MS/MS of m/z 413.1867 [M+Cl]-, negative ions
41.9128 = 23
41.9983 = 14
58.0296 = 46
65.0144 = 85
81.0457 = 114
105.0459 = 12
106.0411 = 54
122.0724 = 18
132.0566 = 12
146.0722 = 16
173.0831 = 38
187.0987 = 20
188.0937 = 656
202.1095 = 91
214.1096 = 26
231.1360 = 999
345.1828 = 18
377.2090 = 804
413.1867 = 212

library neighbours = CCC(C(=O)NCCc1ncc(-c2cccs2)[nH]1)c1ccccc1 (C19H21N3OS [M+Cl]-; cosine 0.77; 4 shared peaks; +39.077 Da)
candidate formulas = C21H26N6O (+1.3 ppm), C10H29ClF2N10O (-2.5 ppm), C19H36FO2PS (+4.1 ppm); 25 CHNOPSFCl formulas within 5 ppm
formula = C21H26N6O
fragments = 377.2090 C21H25N6O-; 231.1360 C11H15N6-; 202.1095 C10H12N5-; 188.0937 C9H10N5-; 106.0411 C5H4N3-; 81.0457 C4H5N2-; 65.0144 C3HN2-; 58.0296 C2H4NO-
smiles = Cc1nc(NCCNC(=O)CCCc2ccccc2)cc(-n2ccnc2C)n1
instrument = Orbitrap ID-X, MSn scans merged into one pseudo-MS2
collision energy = NCE 20/30/40/60 merged
